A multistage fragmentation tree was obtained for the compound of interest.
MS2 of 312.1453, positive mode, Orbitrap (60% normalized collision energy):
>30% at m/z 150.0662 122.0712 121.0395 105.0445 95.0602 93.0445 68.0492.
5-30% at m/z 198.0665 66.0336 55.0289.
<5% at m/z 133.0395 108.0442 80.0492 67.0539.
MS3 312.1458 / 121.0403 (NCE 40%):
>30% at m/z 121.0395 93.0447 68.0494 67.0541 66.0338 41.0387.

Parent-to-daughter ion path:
C16H18N5O2+, minus C10H13N3O gives C6H5N2O+
{"adduct": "[M+H]+", "formula": "C16H17N5O2", "smiles": "CC(C)n1nc(-c2ccco2)cc1NC(=O)Cc1cncnc1"}
